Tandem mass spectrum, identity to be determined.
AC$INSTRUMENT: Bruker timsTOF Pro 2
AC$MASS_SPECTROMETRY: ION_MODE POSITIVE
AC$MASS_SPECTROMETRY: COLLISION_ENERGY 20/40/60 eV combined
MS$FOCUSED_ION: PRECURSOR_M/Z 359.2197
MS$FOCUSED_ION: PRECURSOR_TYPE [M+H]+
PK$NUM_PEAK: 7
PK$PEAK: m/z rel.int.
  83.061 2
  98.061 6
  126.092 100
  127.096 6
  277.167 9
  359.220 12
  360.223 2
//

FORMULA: C18H26N6O2
SMILES: CCN1CCOC(CNC(=O)c2cc(C3CC3)[nH]n2)C1c1nccn1C
